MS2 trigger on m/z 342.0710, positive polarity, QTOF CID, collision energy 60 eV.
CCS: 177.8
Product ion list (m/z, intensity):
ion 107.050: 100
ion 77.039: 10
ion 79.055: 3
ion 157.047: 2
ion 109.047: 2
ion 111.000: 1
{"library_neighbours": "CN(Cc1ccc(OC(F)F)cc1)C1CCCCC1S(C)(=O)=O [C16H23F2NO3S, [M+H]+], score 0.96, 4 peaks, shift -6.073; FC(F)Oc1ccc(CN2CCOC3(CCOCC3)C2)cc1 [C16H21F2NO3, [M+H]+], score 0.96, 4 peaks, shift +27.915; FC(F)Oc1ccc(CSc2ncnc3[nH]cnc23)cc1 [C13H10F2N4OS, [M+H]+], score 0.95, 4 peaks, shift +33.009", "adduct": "[M+H]+", "neutral_mass": "341.0630", "formula": "C16H14ClF2NO3", "precursor_ion": "C16H15ClF2NO3+", "diagnostic_ions": "107.050 = hydroxybenzyl; 77.039 = phenyl", "smiles": "c1ccc(Cl)c(OCC(=O)NCc2ccc(OC(F)F)cc2)c1"}
